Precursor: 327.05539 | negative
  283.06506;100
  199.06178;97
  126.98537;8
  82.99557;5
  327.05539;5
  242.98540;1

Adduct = [M-H]-
Formula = C15H12N4O3S
Fragments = 283.06506 C14H11N4OS-; 199.06178 C10H7N4O-; 126.98537 C5H3O2S-; 82.99557 C4H3S-
Smiles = Cc1nc(-c2cccc(NC(=O)c3ccc(C(=O)O)s3)c2)n[nH]1
Instrument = Orbitrap ID-X
Collision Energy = NCE 20%
